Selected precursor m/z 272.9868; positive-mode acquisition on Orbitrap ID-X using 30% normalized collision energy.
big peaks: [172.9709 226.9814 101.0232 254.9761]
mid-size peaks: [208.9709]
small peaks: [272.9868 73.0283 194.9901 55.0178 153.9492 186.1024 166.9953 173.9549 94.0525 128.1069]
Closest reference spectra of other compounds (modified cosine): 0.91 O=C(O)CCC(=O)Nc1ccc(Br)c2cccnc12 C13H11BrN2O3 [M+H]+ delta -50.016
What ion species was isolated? [M+H]+
Deduce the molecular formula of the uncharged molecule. C9H9BrN2O3
Likely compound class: Organic nitrogen compounds > Organonitrogen compounds > N-arylamides
Which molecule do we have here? Bikinin
Which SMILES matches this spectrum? O=C(O)CCC(=O)Nc1ccc(Br)cn1
